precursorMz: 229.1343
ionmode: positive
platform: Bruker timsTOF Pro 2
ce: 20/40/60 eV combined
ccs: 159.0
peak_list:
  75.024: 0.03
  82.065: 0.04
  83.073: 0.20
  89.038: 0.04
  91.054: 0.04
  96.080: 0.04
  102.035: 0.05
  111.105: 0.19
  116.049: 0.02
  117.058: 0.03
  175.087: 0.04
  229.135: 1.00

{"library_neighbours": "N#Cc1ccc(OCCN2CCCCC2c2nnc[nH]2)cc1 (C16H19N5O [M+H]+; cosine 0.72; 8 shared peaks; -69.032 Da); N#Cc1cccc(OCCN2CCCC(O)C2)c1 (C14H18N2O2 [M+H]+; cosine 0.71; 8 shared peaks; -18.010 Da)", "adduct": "[M+H-H2O]+", "neutral_mass": "246.1368", "formula": "C14H18N2O2", "groups": "alcohol; tertiary amine; nitrile; benzene ring; piperidine", "smiles": "N#Cc1cccc(OCCN2CCC(O)CC2)c1", "name": "3-[2-(4-hydroxypiperidin-1-yl)ethoxy]benzonitrile"}
